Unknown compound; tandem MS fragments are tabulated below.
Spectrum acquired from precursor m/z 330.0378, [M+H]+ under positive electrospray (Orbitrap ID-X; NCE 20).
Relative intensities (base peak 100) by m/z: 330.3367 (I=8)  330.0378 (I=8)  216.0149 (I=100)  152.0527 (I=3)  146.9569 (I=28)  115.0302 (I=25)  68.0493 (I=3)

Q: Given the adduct [M+H]+, what is the neutral mass? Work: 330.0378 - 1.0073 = 329.0305 Da.
Candidate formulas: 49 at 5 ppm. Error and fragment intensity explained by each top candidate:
C12H12FN3O3S2 +0.3 ppm, 100%
C13H16NO3PS2 -1.2 ppm, 100%
C7H13ClFN7OS2 +2.9 ppm, 100%
C9H13F2N3O4S2 -3.1 ppm, 100%
Fragments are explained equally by C12H12FN3O3S2 and C13H16NO3PS2; identified formula C12H12FN3O3S2 (+0.3 ppm, RDBE 8).
Fragments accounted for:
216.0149 C8H10NO2S2+, loss of C4H3FN2O
146.9569 C4H3O2S2+, loss of C8H10FN3O
115.0302 C4H4FN2O+, loss of C8H9NO2S2
Hence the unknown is O=S(=O)(c1cccs1)N1CCC(Oc2ncc(F)cn2)C1, corresponding to C12H12FN3O3S2.
Chiral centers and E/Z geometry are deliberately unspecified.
